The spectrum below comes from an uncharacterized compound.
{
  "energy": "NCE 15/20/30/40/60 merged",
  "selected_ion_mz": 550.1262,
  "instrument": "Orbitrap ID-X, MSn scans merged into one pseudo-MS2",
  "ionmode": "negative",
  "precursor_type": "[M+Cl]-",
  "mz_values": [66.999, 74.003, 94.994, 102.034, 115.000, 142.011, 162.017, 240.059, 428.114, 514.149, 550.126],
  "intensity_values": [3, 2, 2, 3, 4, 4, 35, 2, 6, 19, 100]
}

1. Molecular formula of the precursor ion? C27H25Cl2F3N3O2-
2. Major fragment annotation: 514.149 C27H24ClF3N3O2-, 162.017 C6H3F3NO-, 142.011 C6H2F2NO-, 102.034 C7H4N-
3. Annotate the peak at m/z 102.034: C7H4N-
4. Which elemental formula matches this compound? C27H25ClF3N3O2
5. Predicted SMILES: CC(NC(=O)C(C)(C)Oc1ccc(C(F)(F)F)cn1)C(Cc1ccc(Cl)cc1)c1cccc(C#N)c1
